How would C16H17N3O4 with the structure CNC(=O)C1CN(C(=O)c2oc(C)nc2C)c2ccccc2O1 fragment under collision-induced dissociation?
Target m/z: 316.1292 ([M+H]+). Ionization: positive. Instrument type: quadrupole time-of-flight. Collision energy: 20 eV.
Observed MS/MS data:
96.045 17 C5H6NO+
124.040 100 C6H6NO2+
134.060 24 C8H8NO+
175.087 2 C10H11N2O+
191.082 29 C10H11N2O2+
219.077 13 C11H11N2O3+
316.130 33 C16H18N3O4+
CCS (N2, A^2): 172.3
